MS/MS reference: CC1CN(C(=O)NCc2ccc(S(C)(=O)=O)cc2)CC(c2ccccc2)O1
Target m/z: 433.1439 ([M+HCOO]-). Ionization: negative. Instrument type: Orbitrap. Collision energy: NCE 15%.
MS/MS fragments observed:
mass_to_charge = [44.9978, 176.1076, 210.0225, 387.0802, 387.1384]
height = [56, 6, 13, 3, 100]
annotation = ["", "C11H14NO-", "C9H8NO3S-", "", "C20H23N2O4S-"]
